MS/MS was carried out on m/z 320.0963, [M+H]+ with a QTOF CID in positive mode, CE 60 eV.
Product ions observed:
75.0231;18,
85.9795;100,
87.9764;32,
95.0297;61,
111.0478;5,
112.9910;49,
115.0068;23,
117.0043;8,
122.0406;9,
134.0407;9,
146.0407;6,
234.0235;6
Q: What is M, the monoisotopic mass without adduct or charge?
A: 319.0888
Q: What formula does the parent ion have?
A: C16H16ClFN3O+
Q: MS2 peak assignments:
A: 146.0407 C9H5FN+; 134.0407 C8H5FN+; 122.0406 C7H5FN+; 95.0297 C6H4F+; 75.0231 C6H3+
Q: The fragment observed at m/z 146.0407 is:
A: C9H5FN+
Q: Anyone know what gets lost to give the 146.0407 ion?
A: C7H11ClN2O
Q: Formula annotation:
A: C16H15ClFN3O
Q: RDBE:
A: 10
Q: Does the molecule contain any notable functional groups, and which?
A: amide; benzene ring; pyrimidine; aryl fluoride; aryl chloride
Q: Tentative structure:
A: O=C(c1ncncc1Cl)N(c1ccc(F)cc1)C1CCCC1
